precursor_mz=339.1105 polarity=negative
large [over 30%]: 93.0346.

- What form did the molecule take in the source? [M-H]-
- Formulas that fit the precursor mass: C17H16N4O4 (+1.8 ppm), C15H21FN4S2 (-4.1 ppm), C14H22F2O5S (+6.4 ppm), C14H26ClO5P (-8.4 ppm); 71 CHNOPSFCl formulas within 10 ppm
- What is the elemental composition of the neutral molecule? C17H16N4O4
- Top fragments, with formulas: 93.0346 C6H5O-
- Predicted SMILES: NC(=O)Cn1ccc(NC(=O)c2occc2COc2ccccc2)n1
- Proper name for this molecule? N-[1-(carbamoylmethyl)-1H-pyrazol-3-yl]-3-(phenoxymethyl)furan-2-carboxamide
- Instrument: Bruker timsTOF Pro 2
- Energy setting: 40 eV
- Collision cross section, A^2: 183.3
